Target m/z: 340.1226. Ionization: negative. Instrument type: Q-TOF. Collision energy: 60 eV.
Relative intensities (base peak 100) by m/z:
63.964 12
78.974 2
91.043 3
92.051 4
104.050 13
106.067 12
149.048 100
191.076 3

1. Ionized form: [M-H]-
2. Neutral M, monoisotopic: 341.1297
3. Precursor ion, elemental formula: C16H22NO5S-
4. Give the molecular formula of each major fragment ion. 149.048 C8H7NO2-; 106.067 C7H8N-; 104.050 C7H6N-; 92.051 C6H6N-; 63.964 O2S-
5. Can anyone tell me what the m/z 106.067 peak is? C7H8N-
6. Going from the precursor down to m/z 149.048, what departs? C8H15O3S
7. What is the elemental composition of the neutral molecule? C16H23NO5S
8. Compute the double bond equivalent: 6
9. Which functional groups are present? carboxylic acid; aniline nitrogen; sulfonamide; benzene ring
10. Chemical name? 2-{4-[(6,6-dimethyloxan-2-yl)methanesulfonamido]phenyl}acetic acid
11. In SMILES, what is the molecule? CC1(C)CCCC(CS(=O)(=O)Nc2ccc(CC(=O)O)cc2)O1
